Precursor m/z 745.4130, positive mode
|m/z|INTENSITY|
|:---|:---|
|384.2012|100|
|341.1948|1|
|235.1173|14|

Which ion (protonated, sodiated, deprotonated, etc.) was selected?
[2M+Na]+
Which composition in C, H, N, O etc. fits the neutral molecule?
C18H27N5O3
Fragment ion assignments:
384.2012 C18H27N5NaO3+
Functional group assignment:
amide; urea
In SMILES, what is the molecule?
c1(C(=O)N2CC(N(C)C(=O)C3(NC(N)=O)CC3)C2)cc(CC(C)C)c[nH]1
Instrument:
Bruker timsTOF Pro 2
CE:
20/40/60 eV combined
Collision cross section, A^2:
274.1
